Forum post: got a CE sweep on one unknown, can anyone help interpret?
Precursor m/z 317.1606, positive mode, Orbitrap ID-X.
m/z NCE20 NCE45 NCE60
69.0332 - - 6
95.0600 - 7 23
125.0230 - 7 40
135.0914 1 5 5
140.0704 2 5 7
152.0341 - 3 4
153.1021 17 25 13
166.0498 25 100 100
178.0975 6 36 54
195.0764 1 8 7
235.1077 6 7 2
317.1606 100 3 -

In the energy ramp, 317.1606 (C16H21N4O3+) starts as the base peak and 166.0498 (C8H8NO3+) ends as it.
By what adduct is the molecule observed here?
[M+H]+
Elemental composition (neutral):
C16H20N4O3
Output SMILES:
COc1cc(=O)n(C)cc1C(=O)N1CC(Cn2cc(C)cn2)C1
Common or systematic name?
4-methoxy-1-methyl-5-{3-[(4-methyl-1H-pyrazol-1-yl)methyl]azetidine-1-carbonyl}-1,2-dihydropyridin-2-one
